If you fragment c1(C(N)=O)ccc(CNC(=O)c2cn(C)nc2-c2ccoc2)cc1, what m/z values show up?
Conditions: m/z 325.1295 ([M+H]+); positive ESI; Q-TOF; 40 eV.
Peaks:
strong (>30%): 106.065 [C7H8N+] 147.055 [C8H7N2O+] 175.051 [C9H7N2O2+]
medium (5-30%): 119.060 [C7H7N2+] 134.060 [C8H8NO+]
weak (<5%): 134.024
